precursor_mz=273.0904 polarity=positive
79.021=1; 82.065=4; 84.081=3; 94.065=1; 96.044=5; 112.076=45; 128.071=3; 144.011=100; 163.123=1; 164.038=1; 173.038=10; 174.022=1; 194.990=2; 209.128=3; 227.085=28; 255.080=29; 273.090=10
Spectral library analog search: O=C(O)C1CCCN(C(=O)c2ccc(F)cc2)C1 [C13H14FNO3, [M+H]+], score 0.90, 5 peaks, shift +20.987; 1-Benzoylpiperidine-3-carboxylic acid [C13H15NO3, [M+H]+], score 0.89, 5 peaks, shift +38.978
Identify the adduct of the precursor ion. [M+H]+
Formulas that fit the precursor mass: C11H16N2O4S (+0.2 ppm), C11H22ClFS2 (-1.6 ppm), C10H18ClFO5 (+1.6 ppm), C12H9FN6O (+3.4 ppm), C8H17FN2O5S (-4.0 ppm); 18 CHNOPSFCl formulas within 5 ppm
Identify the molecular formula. C11H16N2O4S
Calculated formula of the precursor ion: C11H17N2O4S+
Which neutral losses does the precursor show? H2O (water) to 255.080
Which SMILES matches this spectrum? c1cn(C)cc1S(=O)(=O)N1CCC(C(=O)O)CC1
Which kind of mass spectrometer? Orbitrap ID-X
Energy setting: 20% (normalized)
